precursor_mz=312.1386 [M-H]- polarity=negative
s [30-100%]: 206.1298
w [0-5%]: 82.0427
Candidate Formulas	C14H23N3O3S (-0.4 ppm), C12H25FNO5P (+1.4 ppm), C14H21ClFN5 (-3.4 ppm); 35 CHNOPSFCl formulas within 10 ppm
Formula	C14H23N3O3S
Fragments	206.1298 C11H16N3O-
Smiles	CS(=O)(=O)CCn1ccc(NC(=O)C2CCCCCC2)n1
Instrument	Bruker timsTOF Pro 2
Collision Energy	20 eV
Ccs	180.1
